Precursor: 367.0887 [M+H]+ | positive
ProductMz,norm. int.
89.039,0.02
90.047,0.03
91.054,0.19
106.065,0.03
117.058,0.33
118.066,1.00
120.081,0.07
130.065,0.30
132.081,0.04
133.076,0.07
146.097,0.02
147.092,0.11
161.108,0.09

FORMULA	C17H19ClN2O3S
FRAGMENTS	130.065 C9H8N+; 118.066 C8H8N+; 117.058 C8H7N+
DIAGNOSTIC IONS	91.054 = benzyl/tropylium
RDBE	9
SMILES	COc1ccc(Cl)c(S(=O)(=O)N2CCN(C)Cc3ccccc32)c1
INSTRUMENT	Bruker timsTOF Pro 2
COLLISION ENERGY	60 eV
CCS	176.2
